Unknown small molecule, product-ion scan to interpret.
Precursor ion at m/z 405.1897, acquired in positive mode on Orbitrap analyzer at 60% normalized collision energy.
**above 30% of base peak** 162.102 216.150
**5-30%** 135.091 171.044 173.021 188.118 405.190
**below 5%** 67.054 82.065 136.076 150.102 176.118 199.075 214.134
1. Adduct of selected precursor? [M+H]+
2. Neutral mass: 404.1824
3. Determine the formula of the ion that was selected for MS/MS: C21H24F3N4O+
4. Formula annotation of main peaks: 216.150 C13H18N3+, 188.118 C11H14N3+, 162.102 C9H12N3+
5. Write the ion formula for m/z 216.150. C13H18N3+
6. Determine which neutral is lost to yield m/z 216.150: C8H6F3NO
7. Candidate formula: C21H23F3N4O
8. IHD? 11
9. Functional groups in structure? amide, benzene ring, piperidine, trifluoromethyl
10. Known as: N-[1-(5,6,7,8-tetrahydrocinnolin-3-yl)piperidin-4-yl]-3-(trifluoromethyl)benzamide
11. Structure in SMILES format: O=C(NC1CCN(c2cc3c(nn2)CCCC3)CC1)c1cccc(C(F)(F)F)c1
